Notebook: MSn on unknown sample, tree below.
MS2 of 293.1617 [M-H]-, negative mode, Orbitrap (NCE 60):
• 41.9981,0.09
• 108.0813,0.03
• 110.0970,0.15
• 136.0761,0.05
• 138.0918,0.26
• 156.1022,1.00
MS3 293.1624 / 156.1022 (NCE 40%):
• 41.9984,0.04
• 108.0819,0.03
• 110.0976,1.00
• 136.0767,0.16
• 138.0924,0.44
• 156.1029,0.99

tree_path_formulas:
C14H21N4O3-, minus C6H7N3O gives C8H14NO2-
{"formula": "C14H22N4O3", "smiles": "Cc1[nH]ncc1CNC(=O)N1CCCCC1CCC(=O)O"}
